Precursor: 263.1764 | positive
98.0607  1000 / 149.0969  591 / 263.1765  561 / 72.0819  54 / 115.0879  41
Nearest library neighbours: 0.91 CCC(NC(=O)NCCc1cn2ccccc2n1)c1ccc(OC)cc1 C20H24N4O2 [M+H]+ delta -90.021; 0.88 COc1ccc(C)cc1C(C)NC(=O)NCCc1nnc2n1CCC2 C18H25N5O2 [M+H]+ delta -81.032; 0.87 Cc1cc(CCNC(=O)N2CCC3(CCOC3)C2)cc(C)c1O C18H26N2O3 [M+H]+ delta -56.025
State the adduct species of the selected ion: [M+H]+
What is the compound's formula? C15H22N2O2
Can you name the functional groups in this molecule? phenol, urea, benzene ring, pyrrolidine
What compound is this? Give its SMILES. Cc1cc(CCNC(=O)N2CCCC2)cc(C)c1O
Which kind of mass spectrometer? Bruker timsTOF Pro 2
Which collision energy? 20 eV
